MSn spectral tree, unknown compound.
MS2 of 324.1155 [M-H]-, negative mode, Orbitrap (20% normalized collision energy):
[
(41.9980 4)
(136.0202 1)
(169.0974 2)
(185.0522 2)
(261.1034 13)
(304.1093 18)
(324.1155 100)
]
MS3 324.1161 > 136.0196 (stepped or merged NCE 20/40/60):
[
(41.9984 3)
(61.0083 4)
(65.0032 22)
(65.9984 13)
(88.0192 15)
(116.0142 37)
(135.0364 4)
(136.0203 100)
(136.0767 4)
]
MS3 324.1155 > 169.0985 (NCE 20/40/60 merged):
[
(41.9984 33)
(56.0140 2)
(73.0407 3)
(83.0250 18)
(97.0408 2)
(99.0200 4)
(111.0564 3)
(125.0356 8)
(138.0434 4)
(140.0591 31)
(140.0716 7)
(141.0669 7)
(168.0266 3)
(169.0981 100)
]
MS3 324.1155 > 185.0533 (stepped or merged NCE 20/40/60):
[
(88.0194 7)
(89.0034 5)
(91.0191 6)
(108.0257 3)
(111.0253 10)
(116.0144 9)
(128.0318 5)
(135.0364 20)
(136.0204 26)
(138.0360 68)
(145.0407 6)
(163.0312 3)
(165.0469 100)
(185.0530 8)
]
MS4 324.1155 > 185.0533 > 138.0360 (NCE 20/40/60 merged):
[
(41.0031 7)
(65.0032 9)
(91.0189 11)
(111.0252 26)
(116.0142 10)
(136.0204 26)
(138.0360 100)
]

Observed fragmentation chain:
C15H16F2N3O3- -(C7H3F2NO)-> C8H13N2O2-
C15H16F2N3O3- -(C7H9NO2)-> C8H7F2N2O- -(CH2FN)-> C7H5FNO-
From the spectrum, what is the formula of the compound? C15H17F2N3O3
Elucidated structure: N(C(=O)CN1C(=O)NC(CC)(CC)C1=O)c1ccc(F)cc1F
